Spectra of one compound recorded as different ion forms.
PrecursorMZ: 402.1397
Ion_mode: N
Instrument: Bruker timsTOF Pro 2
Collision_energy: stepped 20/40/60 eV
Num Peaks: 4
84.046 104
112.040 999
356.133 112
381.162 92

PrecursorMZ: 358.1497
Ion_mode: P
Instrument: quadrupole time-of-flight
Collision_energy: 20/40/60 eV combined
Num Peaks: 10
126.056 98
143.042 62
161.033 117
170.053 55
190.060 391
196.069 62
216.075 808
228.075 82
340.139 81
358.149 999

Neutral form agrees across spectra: 357.1415 from 402.1397 as [M+HCOO]-; 357.1424 from 358.1497 as [M+H]+.
- Molecular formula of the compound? C15H18F3N5O2
- Fragment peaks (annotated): from the [M+HCOO]- precursor, 356.133 C15H17F3N5O2-; 112.040 C5H6NO2-; 84.046 C4H6NO-
- SMILES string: CNC(=O)C1CC(=O)N(C2CN(c3nc(C)cc(C(F)(F)F)n3)C2)C1
